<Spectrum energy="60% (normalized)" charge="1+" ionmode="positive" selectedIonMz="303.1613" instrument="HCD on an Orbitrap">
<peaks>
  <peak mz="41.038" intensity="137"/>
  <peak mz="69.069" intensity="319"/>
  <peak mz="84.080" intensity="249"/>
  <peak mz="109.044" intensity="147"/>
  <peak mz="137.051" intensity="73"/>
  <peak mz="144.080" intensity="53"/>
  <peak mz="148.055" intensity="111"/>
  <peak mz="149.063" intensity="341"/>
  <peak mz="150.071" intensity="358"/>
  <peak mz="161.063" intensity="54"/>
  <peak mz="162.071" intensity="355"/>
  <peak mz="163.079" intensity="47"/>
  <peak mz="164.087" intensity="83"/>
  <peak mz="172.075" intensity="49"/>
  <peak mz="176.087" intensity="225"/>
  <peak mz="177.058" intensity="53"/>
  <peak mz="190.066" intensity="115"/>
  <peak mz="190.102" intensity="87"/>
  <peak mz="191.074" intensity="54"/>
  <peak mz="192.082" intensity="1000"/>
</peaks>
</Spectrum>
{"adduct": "[M+H]+", "candidate_formulas": "C16H19FN4O (-0.9 ppm), C11H19F5N4 (+3.4 ppm), C15H23FO5 (+3.5 ppm), C15H26O4S (-3.8 ppm), C13H25F3O2S (+4.3 ppm); 13 CHNOPSFCl formulas within 5 ppm", "formula": "C16H19FN4O", "groups": "amide, benzene ring, piperidine, aryl fluoride", "smiles": "Cc1c(F)cccc1-n1nnc(C(=O)N2CCCCC2)c1C"}
